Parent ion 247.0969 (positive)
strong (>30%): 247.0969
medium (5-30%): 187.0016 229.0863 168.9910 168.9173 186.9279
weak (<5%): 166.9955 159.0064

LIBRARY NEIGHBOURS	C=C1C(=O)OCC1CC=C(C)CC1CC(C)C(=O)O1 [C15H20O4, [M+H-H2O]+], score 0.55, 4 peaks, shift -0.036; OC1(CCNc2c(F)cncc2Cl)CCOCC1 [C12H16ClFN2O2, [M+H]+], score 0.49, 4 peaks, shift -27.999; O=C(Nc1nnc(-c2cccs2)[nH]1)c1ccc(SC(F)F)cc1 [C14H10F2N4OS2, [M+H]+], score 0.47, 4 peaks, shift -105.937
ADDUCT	[M+H]+
NEUTRAL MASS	246.0892
FORMULA	C14H14O4
GROUPS	alcohol, benzene ring
NAME	Decursinol
SMILES	CC1(C)Oc2cc3oc(=O)ccc3cc2CC1O
REPORTED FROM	Angelica gigas, Phlojodicarpus villosus
INSTRUMENT	Orbitrap ID-X
COLLISION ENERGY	NCE 20%
